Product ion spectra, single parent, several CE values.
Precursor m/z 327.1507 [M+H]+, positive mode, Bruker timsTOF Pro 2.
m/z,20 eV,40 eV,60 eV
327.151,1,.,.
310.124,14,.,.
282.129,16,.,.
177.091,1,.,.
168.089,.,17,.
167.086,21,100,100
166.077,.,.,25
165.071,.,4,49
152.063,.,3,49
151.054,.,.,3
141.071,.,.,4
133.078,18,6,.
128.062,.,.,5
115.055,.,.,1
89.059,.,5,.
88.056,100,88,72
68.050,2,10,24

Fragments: 310.124 C19H17FNO2+; 282.129 C18H17FNO+; 166.077 C13H10+; 133.078 C5H10FN2O+; 88.056 C4H7FN+; 68.050 C4H6N+
Formula: C19H19FN2O2
Smiles: NC(=O)C1CC(F)CN1C(=O)Cc1ccc(-c2ccccc2)cc1
